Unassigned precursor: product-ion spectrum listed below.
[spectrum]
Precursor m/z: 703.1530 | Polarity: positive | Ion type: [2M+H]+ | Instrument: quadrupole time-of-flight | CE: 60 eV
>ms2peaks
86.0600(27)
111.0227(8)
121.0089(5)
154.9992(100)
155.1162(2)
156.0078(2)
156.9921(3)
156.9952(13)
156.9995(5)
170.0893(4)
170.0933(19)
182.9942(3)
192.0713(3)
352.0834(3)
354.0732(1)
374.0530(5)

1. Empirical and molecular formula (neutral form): C15H17N3O3S2
2. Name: (3S,5R)-5-(3-methyl-1,2,4-oxadiazol-5-yl)-1-{4H,6H,7H-thieno[3,2-c]thiopyran-4-carbonyl}pyrrolidin-3-ol
3. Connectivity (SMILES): Cc1noc(C2CC(O)CN2C(=O)C2SCCc3sccc32)n1
